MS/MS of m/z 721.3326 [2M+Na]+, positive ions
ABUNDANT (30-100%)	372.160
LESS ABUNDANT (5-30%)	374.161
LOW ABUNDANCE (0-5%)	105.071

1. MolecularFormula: C19H27NO3S
2. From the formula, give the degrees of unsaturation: 7
3. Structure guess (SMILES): CCN(C(=O)C1CCS(=O)(=O)C1)C(Cc1ccc(C)cc1)C1CC1
4. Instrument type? Bruker timsTOF Pro 2
5. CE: 60 eV
6. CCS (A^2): 260.2
